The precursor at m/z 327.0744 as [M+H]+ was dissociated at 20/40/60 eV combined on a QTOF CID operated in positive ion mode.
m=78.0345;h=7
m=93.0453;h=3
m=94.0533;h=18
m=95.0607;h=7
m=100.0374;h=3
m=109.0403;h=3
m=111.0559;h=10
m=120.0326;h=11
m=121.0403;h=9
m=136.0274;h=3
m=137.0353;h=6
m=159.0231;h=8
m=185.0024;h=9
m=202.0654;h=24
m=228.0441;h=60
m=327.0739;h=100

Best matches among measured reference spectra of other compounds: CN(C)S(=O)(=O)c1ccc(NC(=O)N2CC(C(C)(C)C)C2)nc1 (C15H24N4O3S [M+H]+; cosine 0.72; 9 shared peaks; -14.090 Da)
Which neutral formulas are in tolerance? C10H13F3N4O3S (+3.3 ppm), C7H18Cl2F2N6S (+3.8 ppm), C18H12F2N2S (-5.5 ppm); 90 CHNOPSFCl formulas within 10 ppm
What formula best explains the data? C10H13F3N4O3S
Translate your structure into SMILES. N(C(=O)NCC(F)(F)F)c1ccc(S(=O)(=O)N(C)C)cn1
Annotated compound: 1-[5-(dimethylsulfamoyl)pyridin-2-yl]-3-(2,2,2-trifluoroethyl)urea
